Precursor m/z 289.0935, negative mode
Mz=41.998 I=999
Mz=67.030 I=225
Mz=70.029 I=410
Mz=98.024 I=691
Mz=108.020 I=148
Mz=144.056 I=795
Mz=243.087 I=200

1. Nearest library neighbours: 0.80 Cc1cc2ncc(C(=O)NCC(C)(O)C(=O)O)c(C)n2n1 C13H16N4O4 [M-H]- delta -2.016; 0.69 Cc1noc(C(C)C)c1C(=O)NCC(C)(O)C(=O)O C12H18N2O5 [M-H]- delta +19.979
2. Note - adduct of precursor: [M-H]-
3. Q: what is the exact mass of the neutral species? 290.1015
4. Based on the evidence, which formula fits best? C13H14N4O4
5. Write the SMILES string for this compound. CC(O)(CNC(=O)c1ccc(-n2ccnc2)nc1)C(=O)O
6. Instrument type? Orbitrap ID-X
7. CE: NCE 45%
